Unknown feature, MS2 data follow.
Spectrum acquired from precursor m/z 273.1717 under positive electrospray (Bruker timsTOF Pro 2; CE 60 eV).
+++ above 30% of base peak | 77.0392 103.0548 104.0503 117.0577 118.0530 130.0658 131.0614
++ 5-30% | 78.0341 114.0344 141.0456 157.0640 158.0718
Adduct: [M+H]+
Formula: C15H20N4O
Smiles: c1cncc(-c2n[nH]cc2CNCC2CCCOC2)c1
